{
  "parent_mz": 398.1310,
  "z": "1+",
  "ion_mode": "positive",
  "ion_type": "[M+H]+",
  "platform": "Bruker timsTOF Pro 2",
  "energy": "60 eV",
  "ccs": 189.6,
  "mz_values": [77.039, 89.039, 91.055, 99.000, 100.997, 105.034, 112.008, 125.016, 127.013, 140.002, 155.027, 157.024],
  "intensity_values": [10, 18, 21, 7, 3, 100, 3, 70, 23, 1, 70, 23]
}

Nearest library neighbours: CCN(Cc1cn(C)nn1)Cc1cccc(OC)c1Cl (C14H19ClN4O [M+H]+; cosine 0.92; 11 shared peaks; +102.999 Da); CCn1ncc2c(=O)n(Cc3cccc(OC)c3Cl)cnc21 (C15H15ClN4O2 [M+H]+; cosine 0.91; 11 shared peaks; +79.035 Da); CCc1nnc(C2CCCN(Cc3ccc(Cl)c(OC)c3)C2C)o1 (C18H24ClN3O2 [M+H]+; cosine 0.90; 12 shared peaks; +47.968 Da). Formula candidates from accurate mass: C26H20ClNO (+1.0 ppm), C18H24ClN3O3S (+2.6 ppm), C17H26Cl2FNO4 (+3.6 ppm), C10H19F4N5O7 (+4.2 ppm), C12H21ClFN7O5 (-9.9 ppm); 152 CHNOPSFCl formulas within 10 ppm. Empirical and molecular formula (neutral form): C18H24ClN3O3S. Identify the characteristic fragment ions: 125.016 = chlorobenzyl, 91.055 = benzyl/tropylium, 77.039 = phenyl. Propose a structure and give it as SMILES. c1(OC)cccc(Cn2nc(C)c(S(=O)(=O)N(CC)C3CC3)c2C)c1Cl.
